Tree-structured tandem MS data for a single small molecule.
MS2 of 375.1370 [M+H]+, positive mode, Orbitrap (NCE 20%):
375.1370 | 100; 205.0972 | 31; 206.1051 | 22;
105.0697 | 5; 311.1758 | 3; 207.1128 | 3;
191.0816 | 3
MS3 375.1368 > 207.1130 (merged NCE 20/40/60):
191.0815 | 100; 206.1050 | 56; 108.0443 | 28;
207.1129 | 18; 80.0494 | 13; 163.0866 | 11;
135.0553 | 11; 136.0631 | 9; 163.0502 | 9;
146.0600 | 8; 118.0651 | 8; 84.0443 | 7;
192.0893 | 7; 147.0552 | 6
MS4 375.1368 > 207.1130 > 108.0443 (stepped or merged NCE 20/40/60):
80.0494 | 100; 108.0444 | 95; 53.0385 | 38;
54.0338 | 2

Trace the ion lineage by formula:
C19H23N2O4S+ -(C8H8O2S)-> C11H15N2O2+
{"formula": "C19H22N2O4S", "smiles": "COc1ccc(NS(=O)(=O)CCc2ccccc2)cc1N1CCCC1=O"}
